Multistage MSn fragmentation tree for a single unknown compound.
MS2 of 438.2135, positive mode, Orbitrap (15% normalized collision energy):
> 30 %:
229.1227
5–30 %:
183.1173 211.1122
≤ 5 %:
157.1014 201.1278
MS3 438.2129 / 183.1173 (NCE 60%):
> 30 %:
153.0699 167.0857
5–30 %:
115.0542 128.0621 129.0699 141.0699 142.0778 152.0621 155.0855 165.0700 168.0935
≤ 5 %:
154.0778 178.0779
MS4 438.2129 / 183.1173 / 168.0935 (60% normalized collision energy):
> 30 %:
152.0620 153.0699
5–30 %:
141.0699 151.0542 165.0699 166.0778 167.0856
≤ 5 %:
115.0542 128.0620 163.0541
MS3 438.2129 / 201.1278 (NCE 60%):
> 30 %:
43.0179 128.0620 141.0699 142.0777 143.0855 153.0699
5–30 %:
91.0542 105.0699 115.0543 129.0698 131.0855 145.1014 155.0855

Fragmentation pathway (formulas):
C22H32NO8+, minus C8H17NO8 gives C14H15+, minus CH3 gives C13H12+
C22H32NO8+, minus C8H15NO7 gives C14H17O+
ADDUCT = [M+NH4]+
FORMULA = C22H28O8
CLASS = Lipids and lipid-like molecules / Prenol lipids
NP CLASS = Terpenoids > Sesquiterpenoids > Germacrane sesquiterpenoids
SMILES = C=C1C(=O)OC2C=C(C)C(OC(C)=O)CC=C(C)CC(OC(=O)C(=CCO)CO)C12
MAIN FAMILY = Asteraceae
